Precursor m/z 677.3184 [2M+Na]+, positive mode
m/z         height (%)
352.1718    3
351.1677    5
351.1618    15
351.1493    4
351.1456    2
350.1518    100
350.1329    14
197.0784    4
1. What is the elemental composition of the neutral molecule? C20H22FNO2
2. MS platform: Bruker timsTOF Pro 2
3. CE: 60 eV
4. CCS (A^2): 260.4
